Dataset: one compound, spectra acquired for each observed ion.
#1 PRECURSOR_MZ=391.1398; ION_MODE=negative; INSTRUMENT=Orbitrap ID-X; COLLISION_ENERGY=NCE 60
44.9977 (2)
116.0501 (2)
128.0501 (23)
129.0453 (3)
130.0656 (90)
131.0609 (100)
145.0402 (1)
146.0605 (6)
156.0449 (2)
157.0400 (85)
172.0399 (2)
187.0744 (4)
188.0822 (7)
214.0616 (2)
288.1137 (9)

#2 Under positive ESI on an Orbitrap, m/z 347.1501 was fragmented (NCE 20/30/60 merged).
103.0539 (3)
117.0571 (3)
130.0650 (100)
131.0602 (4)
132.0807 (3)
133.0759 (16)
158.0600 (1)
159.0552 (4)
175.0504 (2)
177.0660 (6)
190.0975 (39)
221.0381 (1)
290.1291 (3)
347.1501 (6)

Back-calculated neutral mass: 346.1416 from 391.1398 as [M+HCOO]-, 346.1428 from 347.1501 as [M+H]+.
Question: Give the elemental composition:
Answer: C20H18N4O2
Question: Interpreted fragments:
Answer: from the [M+HCOO]- precursor, 288.1137 C18H14N3O-, 157.0400 C9H5N2O-, 131.0609 C8H7N2-, 130.0656 C9H8N-, 128.0501 C9H6N-
Question: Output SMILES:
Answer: CNC(=O)c1cc2cc(NC(=O)Cc3c[nH]c4ccccc34)ccc2[nH]1
